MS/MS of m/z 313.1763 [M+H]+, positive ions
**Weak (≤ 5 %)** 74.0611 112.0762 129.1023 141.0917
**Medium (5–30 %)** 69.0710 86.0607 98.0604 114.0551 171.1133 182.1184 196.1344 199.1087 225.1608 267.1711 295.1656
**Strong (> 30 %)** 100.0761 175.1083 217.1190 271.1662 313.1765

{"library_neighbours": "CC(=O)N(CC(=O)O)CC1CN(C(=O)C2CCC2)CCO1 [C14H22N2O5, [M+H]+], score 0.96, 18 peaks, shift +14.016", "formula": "C15H24N2O5", "smiles": "CC(=O)N(CC(=O)O)CC1CN(C(=O)C2CC(C)C2)CCO1", "name": "2-(N-{[4-(3-methylcyclobutanecarbonyl)morpholin-2-yl]methyl}acetamido)acetic acid", "instrument": "Bruker timsTOF Pro 2", "collision_energy": "stepped 20/40/60 eV", "ccs": "171.3"}
